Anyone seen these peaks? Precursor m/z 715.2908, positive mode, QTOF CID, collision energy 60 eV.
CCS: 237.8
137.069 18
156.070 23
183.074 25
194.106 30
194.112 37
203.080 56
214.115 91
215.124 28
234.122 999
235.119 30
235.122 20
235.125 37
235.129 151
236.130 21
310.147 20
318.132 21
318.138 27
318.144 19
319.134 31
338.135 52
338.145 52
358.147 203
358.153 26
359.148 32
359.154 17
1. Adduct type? [2M+H]+
2. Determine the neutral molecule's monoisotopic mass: 357.1413
3. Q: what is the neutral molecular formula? C15H18F3N5O2
4. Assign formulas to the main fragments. 214.115 C10H14F2N3+
5. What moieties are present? urea; imidazole; trifluoromethyl
6. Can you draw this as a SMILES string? Cc1conc1NC(=O)N(C)CC1CCc2nc(C(F)(F)F)cn2C1
